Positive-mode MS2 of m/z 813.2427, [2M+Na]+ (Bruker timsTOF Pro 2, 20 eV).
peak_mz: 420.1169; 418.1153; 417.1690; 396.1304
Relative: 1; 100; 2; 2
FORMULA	C19H17F4N3O2
RDBE	11
